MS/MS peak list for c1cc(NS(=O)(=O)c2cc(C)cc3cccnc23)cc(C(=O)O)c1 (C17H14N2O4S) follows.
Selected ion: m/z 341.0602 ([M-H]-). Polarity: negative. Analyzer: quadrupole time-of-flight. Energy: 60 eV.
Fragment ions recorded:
> 90.0349,42 [C6H4N-]
> 91.0435,200 [C6H5N-]
> 92.0511,992 [C6H6N-]
> 141.0593,181
> 142.0660,197 [C10H8N-]
> 157.0526,77
> 158.0611,999
> 231.0946,72
CCS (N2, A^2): 176.1
